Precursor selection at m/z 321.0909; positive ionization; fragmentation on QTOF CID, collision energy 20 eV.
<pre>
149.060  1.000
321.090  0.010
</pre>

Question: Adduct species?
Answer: [M+H]+
Question: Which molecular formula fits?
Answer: C15H16N2O4S
Question: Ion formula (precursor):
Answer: C15H17N2O4S+
Question: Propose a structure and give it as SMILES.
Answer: COc1cc(C)ccc1C(=O)NC(C)c1ncc(C(=O)O)s1
